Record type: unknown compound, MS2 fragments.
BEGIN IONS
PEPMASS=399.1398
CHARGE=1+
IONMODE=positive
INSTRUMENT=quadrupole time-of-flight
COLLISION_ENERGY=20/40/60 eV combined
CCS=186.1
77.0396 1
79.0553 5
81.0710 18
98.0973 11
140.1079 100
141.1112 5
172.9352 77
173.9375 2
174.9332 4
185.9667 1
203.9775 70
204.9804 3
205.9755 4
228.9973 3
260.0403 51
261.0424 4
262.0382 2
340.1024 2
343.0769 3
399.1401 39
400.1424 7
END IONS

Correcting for [M+H]+, the parent compound comes out at 399.1398 - 1.0073 = 398.1325 Da.
The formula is C17H27BrN4O2 (+2.0 ppm, RDBE 6).
The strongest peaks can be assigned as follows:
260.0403 C9H15BrN3O+, loss of C8H13NO
228.9973 C8H10BrN2O+, loss of C9H18N2O
203.9775 C5H7BrN3O+, loss of C12H21NO
172.9352 C4H2BrN2O+, loss of C13H26N2O
140.1079 C8H14NO+, loss of C9H14BrN3O
98.0973 C6H12N+, loss of C11H16BrN3O2
81.0710 C6H9+, loss of C11H19BrN4O2
79.0553 C6H7+, loss of C11H21BrN4O2
Fragmentation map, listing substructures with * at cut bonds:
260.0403 *N(C)C(=O)c1nn(C(C)(C)C)cc1Br
228.9973 *C(=O)c1nn(C(C)(C)C)cc1Br
203.9775 *N(C)C(=O)c1nn(*)cc1Br
172.9352 *C(=O)c1nn(*)cc1Br
Pretty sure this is 4-bromo-1-tert-butyl-N-(4-acetamidocyclohexyl)-N-methyl-1H-pyrazole-3-carboxamide, C17H27BrN4O2, SMILES CC(=O)NC1CCC(N(C)C(=O)c2nn(C(C)(C)C)cc2Br)CC1.
